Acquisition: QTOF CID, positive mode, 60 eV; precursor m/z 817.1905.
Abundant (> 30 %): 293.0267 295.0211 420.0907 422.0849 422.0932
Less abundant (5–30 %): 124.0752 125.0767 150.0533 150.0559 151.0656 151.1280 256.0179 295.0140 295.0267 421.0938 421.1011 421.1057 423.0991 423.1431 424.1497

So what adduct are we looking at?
[2M+Na]+
State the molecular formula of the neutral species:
C17H24BrN3O3
Peak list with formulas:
150.0533 C6H9NNaO2+
Proposed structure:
O(C)C1(C)CC1NC(=O)NCc1ccc(Br)cc1N1CCOCC1
